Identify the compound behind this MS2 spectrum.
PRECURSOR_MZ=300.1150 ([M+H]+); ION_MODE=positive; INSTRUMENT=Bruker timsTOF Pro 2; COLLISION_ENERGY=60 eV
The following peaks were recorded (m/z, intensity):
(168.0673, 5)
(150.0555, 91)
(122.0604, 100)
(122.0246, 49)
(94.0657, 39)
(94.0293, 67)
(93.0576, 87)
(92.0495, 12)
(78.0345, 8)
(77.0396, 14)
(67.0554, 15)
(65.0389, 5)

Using [M+H]+, the arithmetic 300.1150 - 1.0073 gives 299.1077 Da for M.
32 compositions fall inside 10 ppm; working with C16H14FN3O2 (+2.4 ppm; RDBE 11).
Main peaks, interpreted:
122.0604 C7H8NO+, loss of C9H7FN2O
93.0576 C6H7N+, loss of C10H8FN2O2
92.0495 C6H6N+, loss of C10H9FN2O2
The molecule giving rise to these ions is Cc1cc(-c2noc(-c3coc(C4CCC4)n3)n2)ccc1F (C16H14FN3O2).
